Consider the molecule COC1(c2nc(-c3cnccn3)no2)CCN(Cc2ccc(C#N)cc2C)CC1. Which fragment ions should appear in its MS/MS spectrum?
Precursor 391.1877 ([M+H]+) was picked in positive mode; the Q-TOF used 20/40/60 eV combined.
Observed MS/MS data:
(77.0392, 0.03)
(103.0551, 0.15)
(130.0661, 1.00)
(159.0930, 0.08)
(201.0778, 0.06)
(243.1501, 0.39)
(359.1622, 0.34)
(391.1891, 0.76)
